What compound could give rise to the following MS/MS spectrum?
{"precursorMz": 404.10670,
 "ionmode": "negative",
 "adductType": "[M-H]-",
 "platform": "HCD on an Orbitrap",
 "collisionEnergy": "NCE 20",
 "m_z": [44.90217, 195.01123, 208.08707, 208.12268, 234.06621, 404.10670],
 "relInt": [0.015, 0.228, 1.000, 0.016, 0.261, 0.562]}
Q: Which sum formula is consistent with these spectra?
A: C22H19N3O3S
Q: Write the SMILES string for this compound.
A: CCS(=O)(=O)c1ccccc1C(=O)Nc1ccccc1-c1nc2ccccc2[nH]1
